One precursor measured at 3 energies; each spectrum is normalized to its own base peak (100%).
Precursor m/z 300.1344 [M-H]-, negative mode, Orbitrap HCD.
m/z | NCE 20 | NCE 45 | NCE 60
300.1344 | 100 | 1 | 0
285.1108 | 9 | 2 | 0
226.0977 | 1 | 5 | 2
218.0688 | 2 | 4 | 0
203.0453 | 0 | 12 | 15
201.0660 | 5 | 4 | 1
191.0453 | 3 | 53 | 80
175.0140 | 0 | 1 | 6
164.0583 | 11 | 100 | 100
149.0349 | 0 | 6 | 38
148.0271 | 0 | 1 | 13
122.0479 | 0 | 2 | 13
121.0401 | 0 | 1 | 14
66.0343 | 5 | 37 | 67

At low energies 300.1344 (C16H18N3O3-) dominates the spectrum; 164.0583 (C8H8N2O2-) does so at high energies.
1. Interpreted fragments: 203.0453 C10H7N2O3-; 191.0453 C9H7N2O3-; 164.0583 C8H8N2O2-; 66.0343 C4H4N-
2. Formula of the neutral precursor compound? C16H19N3O3
3. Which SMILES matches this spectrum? COc1ccc(NC(C)=O)cc1NC(=O)CCn1cccc1
